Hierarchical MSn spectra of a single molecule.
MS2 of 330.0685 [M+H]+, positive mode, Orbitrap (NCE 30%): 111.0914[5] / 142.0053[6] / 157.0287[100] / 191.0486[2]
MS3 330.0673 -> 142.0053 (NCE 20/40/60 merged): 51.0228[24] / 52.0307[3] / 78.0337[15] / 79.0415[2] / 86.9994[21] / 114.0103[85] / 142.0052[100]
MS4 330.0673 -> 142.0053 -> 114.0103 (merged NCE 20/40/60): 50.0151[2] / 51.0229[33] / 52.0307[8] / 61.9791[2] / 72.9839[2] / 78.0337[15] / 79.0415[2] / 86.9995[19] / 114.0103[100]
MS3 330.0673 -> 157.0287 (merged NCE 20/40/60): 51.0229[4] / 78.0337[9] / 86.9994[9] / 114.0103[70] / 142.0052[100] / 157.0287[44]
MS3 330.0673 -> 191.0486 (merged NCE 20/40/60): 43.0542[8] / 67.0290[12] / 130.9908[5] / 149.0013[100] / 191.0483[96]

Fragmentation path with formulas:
C13H17ClN3O3S+ -(C7H12N2O2S)-> C6H5ClNO+ -(CO)-> C5H5ClN+
Q: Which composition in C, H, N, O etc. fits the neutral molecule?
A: C13H16ClN3O3S
Q: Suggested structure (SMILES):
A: c1c(NS(=O)(=O)c2cn(C(C)C)cn2)ccc(OC)c1Cl
